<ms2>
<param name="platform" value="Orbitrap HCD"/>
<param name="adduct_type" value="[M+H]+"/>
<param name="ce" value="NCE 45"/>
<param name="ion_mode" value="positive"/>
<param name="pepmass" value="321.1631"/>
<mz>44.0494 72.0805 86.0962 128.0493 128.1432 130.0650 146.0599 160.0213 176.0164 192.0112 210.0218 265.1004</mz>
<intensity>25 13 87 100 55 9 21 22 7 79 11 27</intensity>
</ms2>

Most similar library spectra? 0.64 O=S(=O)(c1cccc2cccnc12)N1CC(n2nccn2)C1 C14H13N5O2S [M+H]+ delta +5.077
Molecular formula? C17H24N2O2S
Can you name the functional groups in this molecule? sulfonamide; benzene ring; pyridine
Give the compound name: N,N-dibutyl-8-quinolinesulfonamide
Structure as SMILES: CCCCN(CCCC)S(=O)(=O)c1cccc2cccnc12
